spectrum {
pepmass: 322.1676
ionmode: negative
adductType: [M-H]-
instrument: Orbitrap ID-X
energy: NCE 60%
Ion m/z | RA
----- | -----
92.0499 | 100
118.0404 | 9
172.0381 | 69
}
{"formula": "C18H21N5O", "rdbe": "11", "smiles": "C(C)(C)CC(NC(=O)Nc1ccccc1)c1nnc2ccccn12"}
